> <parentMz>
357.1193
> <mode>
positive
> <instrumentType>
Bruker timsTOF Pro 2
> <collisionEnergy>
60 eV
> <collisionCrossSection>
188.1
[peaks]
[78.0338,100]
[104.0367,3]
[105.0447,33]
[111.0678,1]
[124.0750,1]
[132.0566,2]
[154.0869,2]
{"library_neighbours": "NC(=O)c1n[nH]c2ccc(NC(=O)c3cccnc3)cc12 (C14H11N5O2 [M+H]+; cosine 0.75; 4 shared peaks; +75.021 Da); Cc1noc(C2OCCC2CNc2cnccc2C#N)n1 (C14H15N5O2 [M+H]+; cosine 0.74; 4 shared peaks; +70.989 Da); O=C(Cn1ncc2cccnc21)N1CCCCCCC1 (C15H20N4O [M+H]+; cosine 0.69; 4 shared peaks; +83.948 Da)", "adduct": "[M+H]+", "formula": "C17H16N4O5", "smiles": "COc1cc(NC(=O)Cn2c(-c3ccccn3)noc2=O)cc(OC)c1"}
